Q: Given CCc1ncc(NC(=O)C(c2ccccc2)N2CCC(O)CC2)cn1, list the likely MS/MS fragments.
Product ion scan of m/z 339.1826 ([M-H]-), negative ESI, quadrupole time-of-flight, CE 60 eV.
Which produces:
69.0350[5] "C4H5O-"
107.0490[100]
116.0482[4]
117.0335[5] "C8H5O-"
122.0716[79] "C6H8N3-"
148.0493[9]
223.0755[28]
238.0995[72] "C14H12N3O-"
